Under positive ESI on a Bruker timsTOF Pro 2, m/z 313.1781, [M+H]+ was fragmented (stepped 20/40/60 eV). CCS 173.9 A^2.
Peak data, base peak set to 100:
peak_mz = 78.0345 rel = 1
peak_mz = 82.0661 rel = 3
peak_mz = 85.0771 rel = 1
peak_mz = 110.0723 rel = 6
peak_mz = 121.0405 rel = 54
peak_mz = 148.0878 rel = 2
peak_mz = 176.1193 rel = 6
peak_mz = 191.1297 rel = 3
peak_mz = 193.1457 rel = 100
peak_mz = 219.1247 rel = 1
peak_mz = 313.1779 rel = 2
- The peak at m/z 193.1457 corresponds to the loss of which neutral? C6H4N2O
- What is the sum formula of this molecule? C16H20N6O
- How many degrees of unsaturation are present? 10
- Substructure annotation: urea, pyridine, piperidine
- Enter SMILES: c12nnc(C3CCN(C(=O)Nc4cccnc4)CC3)n1CCC2
- Annotated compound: N-(pyridin-3-yl)-4-{5H,6H,7H-pyrrolo[2,1-c][1,2,4]triazol-3-yl}piperidine-1-carboxamide
